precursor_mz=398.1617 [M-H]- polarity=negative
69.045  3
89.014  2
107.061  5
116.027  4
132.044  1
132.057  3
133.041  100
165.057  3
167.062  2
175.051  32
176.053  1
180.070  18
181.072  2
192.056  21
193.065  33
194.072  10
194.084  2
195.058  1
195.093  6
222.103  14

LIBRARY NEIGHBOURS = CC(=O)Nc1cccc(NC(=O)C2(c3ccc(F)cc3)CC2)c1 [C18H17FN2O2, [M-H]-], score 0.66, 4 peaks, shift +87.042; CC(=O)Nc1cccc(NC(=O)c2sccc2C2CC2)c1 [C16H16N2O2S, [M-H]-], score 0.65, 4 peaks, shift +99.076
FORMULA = C23H21N5O2
SMILES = CCn1ncc2c(C(=O)Nc3cccc(NC(C)=O)c3)cc(-c3ccccc3)nc21
NAME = N-(3-acetamidophenyl)-1-ethyl-6-phenyl-1H-pyrazolo[3,4-b]pyridine-4-carboxamide
INSTRUMENT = Bruker timsTOF Pro 2
COLLISION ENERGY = 60 eV
CCS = 208.9
